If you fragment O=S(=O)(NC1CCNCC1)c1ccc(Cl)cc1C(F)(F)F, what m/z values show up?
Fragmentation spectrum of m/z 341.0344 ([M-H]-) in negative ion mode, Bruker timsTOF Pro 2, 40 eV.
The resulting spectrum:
178.988	100	C7H3ClF3-
188.027	9
193.999	34
194.983	5
217.053	6
220.014	11
228.040	11
277.074	30
